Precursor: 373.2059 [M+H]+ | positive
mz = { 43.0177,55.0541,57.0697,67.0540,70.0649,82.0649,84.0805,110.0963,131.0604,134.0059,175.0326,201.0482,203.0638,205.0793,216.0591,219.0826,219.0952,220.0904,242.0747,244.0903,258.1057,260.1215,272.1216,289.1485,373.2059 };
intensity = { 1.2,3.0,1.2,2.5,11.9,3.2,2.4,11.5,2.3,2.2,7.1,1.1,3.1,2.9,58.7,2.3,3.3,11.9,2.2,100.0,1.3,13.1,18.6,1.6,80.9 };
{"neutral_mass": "372.1984", "formula": "C20H28N4OS", "fragments": "272.1216 C15H18N3S+, 244.0903 C13H14N3S+, 216.0591 C11H10N3S+", "groups": "tertiary amine, pyrrolidine, thiophene, pyrimidine", "smiles": "Cc1nc(NC2CCN(C3CCOCC3)C2)c2c3c(sc2n1)CCCC3", "instrument": "Orbitrap ID-X, MSn scans merged into one pseudo-MS2", "collision_energy": "stepped or merged NCE 20/40/60"}
